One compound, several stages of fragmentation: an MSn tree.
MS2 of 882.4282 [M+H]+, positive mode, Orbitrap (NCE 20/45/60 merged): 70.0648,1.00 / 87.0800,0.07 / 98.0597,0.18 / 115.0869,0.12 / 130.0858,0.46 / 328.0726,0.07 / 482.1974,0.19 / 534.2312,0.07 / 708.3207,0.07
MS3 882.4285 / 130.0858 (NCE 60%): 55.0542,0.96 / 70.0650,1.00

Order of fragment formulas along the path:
C49H56N9O7+, minus C43H44N8O5 gives C6H12NO2+
Elemental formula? C49H55N9O7. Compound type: Amino acids, peptides, and analogues. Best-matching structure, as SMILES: COC(=O)NC(C(=O)N1CCCC1c1ncc(-c2ccc3c(c2)OC(c2ccccc2)n2c-3cc3cc(-c4cnc(C5CCCN5C(=O)C(NC(=O)OC)C(C)C)[nH]4)ccc32)[nH]1)C(C)C. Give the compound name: Elbasvir.
